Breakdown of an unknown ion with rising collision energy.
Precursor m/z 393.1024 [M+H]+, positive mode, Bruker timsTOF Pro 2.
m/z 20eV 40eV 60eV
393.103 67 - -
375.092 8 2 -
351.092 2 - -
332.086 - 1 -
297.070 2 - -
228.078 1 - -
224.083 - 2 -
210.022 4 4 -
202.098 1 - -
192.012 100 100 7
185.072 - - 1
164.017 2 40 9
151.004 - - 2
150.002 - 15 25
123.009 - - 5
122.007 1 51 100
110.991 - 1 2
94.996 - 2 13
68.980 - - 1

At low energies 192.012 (C9H6NO2S+) dominates the spectrum; 122.007 (C6H4NS+) does so at high energies.
FORMULA	C20H16N4O3S
SMILES	Cc1cc(Oc2ncccn2)ccc1NC(=O)c1nc(-c2cccs2)oc1C
